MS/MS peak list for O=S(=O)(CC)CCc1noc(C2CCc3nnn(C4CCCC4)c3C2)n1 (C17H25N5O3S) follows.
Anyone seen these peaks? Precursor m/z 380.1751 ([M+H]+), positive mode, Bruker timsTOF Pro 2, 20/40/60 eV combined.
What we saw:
67.055:5[C5H7+] 77.039:7 94.066:44 95.016:3[C2H7O2S+] 97.040:2[C4H5N2O+] 120.046:4[C7H6NO+] 121.032:2[C4H9O2S+] 122.069:8 190.098:54 284.107:9 312.113:28[C12H18N5O3S+] 380.175:100[C17H26N5O3S+]
Ion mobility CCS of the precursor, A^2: 180.3
